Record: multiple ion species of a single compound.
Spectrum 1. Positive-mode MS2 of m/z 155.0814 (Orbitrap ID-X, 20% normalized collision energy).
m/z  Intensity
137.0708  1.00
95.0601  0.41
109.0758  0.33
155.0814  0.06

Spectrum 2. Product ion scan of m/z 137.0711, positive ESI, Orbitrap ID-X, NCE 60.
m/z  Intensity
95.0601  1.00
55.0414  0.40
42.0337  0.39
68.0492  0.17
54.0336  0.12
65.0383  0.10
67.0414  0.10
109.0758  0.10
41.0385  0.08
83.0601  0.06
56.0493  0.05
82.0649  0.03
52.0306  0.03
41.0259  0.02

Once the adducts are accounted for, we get 154.0741 from 155.0814 as [M+H]+; 154.0744 from 137.0711 as [M+H-H2O]+.
Question: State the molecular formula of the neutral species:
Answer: C7H10N2O2
Question: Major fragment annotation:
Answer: from the [M+H-H2O]+ precursor, 109.0758 C6H9N2+; 95.0601 C5H7N2+; 83.0601 C4H7N2+; 41.0385 C3H5+
Question: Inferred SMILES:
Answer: Cn1ccc(CCC(=O)O)n1
